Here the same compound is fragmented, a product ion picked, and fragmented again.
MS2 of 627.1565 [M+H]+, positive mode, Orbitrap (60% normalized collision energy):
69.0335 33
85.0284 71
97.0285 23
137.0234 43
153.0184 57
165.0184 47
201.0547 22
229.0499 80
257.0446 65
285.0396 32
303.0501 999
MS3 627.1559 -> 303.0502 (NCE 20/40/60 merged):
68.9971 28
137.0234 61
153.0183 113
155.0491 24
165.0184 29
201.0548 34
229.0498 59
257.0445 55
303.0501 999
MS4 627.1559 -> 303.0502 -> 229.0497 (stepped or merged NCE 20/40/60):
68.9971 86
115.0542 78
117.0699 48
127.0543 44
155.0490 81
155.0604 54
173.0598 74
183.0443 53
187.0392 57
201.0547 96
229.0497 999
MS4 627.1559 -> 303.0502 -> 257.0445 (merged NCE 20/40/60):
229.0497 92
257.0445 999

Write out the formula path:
C27H31O17+ -(C12H20O10)-> C15H11O7+ -(CH2O2)-> C14H9O5+
- Neutral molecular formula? C27H30O17
- Compound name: Quercetin 3,4'-diglucoside
- Write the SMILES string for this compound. O=c1c(OC2OC(CO)C(O)C(O)C2O)c(-c2ccc(OC3OC(CO)C(O)C(O)C3O)c(O)c2)oc2cc(O)cc(O)c12
- Name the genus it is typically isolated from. Allium
